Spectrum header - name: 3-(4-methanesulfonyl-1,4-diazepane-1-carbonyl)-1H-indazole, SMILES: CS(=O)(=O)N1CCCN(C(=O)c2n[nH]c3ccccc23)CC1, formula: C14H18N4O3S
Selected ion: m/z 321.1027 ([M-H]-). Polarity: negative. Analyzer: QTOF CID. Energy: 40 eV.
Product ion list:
(243.1259,14%) <C13H15N4O->;(188.0827,3%) <C10H10N3O->;(186.0670,8%) <C10H8N3O->;(177.0703,32%) <C6H13N2O2S->;(177.0336,4%) <C5H9N2O3S->;(143.0618,8%);(120.0127,23%) <C3H6NO2S->;(117.0460,100%) <C7H5N2->;(93.9976,30%) <CH4NO2S->;(78.9867,11%) <CH3O2S->;(78.9741,6%) <HNO2S->
